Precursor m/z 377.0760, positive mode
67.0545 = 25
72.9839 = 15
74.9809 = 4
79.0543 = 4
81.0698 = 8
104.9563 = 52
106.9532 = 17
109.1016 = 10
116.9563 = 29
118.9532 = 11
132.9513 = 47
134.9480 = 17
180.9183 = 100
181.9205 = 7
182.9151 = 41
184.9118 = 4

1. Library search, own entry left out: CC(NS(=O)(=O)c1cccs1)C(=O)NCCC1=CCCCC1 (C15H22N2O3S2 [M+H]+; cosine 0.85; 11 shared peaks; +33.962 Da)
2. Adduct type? [M+H]+
3. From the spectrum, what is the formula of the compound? C15H21ClN2O3S2
4. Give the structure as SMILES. CN(CC(=O)NCCC1=CCCCC1)S(=O)(=O)c1ccc(Cl)s1
5. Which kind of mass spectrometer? Bruker timsTOF Pro 2
6. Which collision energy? 60 eV
7. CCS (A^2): 186.2
